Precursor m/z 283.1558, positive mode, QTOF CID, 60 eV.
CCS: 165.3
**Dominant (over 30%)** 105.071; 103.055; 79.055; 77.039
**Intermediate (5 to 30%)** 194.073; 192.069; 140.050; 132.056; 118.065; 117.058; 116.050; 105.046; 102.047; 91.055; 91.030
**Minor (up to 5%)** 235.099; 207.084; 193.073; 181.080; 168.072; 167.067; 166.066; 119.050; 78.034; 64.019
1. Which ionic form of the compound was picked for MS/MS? [M+H]+
2. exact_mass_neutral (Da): 282.1481
3. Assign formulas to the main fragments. 105.071 C8H9+, 103.055 C8H7+, 77.039 C6H5+
4. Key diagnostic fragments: 91.055 = benzyl/tropylium, 77.039 = phenyl
5. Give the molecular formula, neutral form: C16H18N4O
6. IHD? 10
7. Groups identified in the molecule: methoxy, aniline nitrogen, nitrile, benzene ring
8. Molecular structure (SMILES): COCc1ccccc1CNc1nnc(C)c(C)c1C#N
